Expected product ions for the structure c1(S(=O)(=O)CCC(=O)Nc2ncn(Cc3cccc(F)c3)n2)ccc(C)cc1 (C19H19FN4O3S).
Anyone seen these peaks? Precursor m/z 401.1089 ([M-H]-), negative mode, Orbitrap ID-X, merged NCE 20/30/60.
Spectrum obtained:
63.962	21	O2S-
91.055	8	C7H7-
107.050	2
155.017	100	C7H7O2S-
401.109	8	C19H18FN4O3S-
